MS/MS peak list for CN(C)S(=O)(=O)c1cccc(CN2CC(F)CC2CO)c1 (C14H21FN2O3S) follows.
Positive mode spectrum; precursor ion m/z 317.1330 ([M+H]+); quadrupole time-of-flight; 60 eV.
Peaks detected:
{"mzs": [91.0549, 90.0470, 89.0399, 65.0398],
 "intensities": [100, 4, 2, 8]}
